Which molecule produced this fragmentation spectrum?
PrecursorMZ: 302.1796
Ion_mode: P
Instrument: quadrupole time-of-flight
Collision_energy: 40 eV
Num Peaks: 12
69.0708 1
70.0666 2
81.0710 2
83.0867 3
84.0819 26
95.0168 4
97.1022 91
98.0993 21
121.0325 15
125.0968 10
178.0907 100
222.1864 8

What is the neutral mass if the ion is [M+H]+? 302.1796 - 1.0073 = 301.1723 Da.
Formula: C15H27NO3S, +3.8 ppm, RDBE 3 (one of 12 candidates at 10 ppm).
Fragment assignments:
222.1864 C14H24NO+, loss of CH4O2S
178.0907 C7H16NO2S+, loss of C8H12O
125.0968 C8H13O+, loss of C7H15NO2S
121.0325 C4H9O2S+, loss of C11H19NO
97.1022 C7H13+, loss of C8H15NO3S
95.0168 C2H7O2S+, loss of C13H21NO
84.0819 C5H10N+, loss of C10H18O3S
Annotation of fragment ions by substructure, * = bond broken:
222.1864 *CC(C)N(C(=O)CC1CCCCC1)C1CC1
178.0907 *N(C(C)CS(C)(=O)=O)C1CC1
125.0968 *C(=O)CC1CCCCC1
121.0325 *C(C)CS(C)(=O)=O
Result: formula C15H27NO3S, SMILES C(C(C)N(C(=O)CC1CCCCC1)C1CC1)S(C)(=O)=O
